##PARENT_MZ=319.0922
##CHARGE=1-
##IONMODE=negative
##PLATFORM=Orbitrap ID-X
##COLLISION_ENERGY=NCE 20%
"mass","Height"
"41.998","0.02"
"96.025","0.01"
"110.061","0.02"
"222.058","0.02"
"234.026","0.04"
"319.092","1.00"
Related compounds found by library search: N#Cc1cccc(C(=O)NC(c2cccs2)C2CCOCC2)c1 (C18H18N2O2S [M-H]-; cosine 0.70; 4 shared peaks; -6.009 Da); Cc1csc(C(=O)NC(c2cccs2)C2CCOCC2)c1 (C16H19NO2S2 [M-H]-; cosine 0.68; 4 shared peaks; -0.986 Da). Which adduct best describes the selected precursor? [M-H]-. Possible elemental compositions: C16H17FN2O2S (0.0 ppm), C14H11F3N6 (-0.8 ppm), C10H17ClN6O4 (-1.6 ppm), C11H12N8O4 (+4.1 ppm), C11H12F4N6O (-4.4 ppm); 33 CHNOPSFCl formulas within 5 ppm. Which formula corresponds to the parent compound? C16H17FN2O2S. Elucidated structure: O=C(NC(c1cccs1)C1CCOCC1)c1cncc(F)c1.
